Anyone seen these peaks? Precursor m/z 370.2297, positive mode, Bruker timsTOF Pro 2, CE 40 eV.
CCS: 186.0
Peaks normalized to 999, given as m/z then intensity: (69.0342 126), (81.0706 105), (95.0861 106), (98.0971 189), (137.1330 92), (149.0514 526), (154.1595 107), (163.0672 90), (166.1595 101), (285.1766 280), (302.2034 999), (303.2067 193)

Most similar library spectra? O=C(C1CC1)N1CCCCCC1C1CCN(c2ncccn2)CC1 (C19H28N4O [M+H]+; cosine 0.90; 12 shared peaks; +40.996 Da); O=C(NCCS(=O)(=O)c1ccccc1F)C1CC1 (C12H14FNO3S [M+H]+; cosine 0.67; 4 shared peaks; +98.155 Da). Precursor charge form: [M+H]+. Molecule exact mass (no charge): 369.2216. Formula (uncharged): C22H28FN3O. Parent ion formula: C22H29FN3O+. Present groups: amide; aniline nitrogen; nitrile; benzene ring; piperidine; aryl fluoride. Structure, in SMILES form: N#Cc1c(F)cccc1N1CCC(C2CCCCCN2C(=O)C2CC2)CC1.
